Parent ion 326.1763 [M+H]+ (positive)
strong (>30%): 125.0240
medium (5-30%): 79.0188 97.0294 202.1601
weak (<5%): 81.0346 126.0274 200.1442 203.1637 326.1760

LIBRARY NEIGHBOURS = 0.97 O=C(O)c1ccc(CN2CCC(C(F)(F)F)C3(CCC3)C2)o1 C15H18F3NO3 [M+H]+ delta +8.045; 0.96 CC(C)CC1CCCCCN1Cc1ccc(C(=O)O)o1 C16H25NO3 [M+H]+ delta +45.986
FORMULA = C20H23NO3
PRECURSOR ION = C20H24NO3+
GROUPS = carboxylic acid, tertiary amine, benzene ring, piperidine, furan
SMILES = O=C(O)c1ccc(CN2CCC3(CCc4ccccc4C3)CC2)o1
NAME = 5-({3,4-dihydro-1H-spiro[naphthalene-2,4'-piperidin]-1'-yl}methyl)furan-2-carboxylic acid
INSTRUMENT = Bruker timsTOF Pro 2
COLLISION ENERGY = 40 eV
CCS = 184.0
